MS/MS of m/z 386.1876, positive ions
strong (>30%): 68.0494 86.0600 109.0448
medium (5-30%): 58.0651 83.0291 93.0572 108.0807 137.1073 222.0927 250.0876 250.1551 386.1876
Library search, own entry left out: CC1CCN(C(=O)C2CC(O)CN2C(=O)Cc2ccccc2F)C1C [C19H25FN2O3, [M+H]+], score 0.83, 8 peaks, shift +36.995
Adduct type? [M+H]+
Theoretical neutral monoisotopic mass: 385.1802
Suggest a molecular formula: C21H24FN3O3
Q: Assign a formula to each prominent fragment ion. 250.1551 C13H20N3O2+, 222.0927 C12H13FNO2+, 137.1073 C8H13N2+, 109.0448 C7H6F+, 108.0807 C7H10N+, 86.0600 C4H8NO+, 68.0494 C4H6N+, 58.0651 C3H8N+
Structurally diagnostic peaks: 109.0448 = fluorobenzyl
Resolved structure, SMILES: CCc1cnccc1CNC(=O)C1CC(O)CN1C(=O)Cc1ccccc1F
MS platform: Orbitrap ID-X, MSn scans merged into one pseudo-MS2
Collision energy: stepped or merged NCE 20/30/40/60
